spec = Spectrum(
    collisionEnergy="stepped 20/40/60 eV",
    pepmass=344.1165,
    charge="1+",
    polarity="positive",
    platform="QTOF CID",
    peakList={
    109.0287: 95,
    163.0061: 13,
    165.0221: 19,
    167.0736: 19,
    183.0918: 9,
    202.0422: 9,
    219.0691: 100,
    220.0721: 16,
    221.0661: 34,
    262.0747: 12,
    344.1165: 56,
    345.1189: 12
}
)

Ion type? [M+H]+. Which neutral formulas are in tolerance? C18H18ClN3O2 (+1.4 ppm), C10H19ClF5N3O2 (+1.8 ppm), C13H18ClF4N3O (+5.2 ppm); 67 CHNOPSFCl formulas within 10 ppm. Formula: C18H18ClN3O2. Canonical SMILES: Cc1ccoc1C(=O)NC1CCN(c2ccc(Cl)cc2C#N)CC1.
